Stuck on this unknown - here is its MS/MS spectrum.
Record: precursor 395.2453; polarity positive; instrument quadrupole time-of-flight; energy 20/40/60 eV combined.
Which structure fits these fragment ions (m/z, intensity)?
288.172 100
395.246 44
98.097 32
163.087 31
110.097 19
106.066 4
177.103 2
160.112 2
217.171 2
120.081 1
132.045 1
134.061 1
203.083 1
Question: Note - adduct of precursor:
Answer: [M+H]+
Question: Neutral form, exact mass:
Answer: 394.2369
Question: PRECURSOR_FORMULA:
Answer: C23H31N4O2+
Question: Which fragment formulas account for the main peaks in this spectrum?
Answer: 288.172 C16H22N3O2+, 163.087 C9H11N2O+, 110.097 C7H12N+, 106.066 C7H8N+, 98.097 C6H12N+
Question: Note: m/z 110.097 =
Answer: C7H12N+
Question: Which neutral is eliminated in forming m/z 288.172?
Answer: C7H9N
Question: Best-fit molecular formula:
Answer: C23H30N4O2
Question: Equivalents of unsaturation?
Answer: 11
Question: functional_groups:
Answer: amide; tertiary amine; aniline nitrogen; benzene ring; piperidine
Question: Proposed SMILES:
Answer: CNC(=O)c1cccc(NC(=O)C(C)N2CCC(N(C)c3ccccc3)CC2)c1
